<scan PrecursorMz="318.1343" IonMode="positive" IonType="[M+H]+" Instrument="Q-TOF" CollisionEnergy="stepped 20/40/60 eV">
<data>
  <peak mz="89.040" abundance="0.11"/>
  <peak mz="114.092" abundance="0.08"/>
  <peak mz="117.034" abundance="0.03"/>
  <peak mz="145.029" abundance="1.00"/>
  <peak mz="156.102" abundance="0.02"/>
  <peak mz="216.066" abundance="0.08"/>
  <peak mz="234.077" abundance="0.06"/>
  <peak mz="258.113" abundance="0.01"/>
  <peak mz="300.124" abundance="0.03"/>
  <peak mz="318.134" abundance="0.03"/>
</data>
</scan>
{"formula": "C17H19NO5", "fragments": "234.077 C12H12NO4+; 216.066 C12H10NO3+; 145.029 C9H5O2+; 114.092 C6H12NO+; 89.040 C7H5+", "groups": "carboxylic acid; amide; benzene ring; furan", "smiles": "OC(=O)CCN(C(=O)c1coc2ccccc12)C1CCOCC1", "name": "3-[1-(1-benzofuran-3-yl)-N-(oxan-4-yl)formamido]propanoic acid"}
